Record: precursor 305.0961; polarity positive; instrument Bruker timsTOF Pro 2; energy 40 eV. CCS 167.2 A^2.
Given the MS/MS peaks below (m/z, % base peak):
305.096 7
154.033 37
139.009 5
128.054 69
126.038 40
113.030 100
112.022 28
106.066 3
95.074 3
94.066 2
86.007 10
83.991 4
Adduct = [M+H]+
Formula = C15H16N2O3S
Smiles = CC(C)c1ncc(C(=O)Nc2ccc(CC(=O)O)cc2)s1
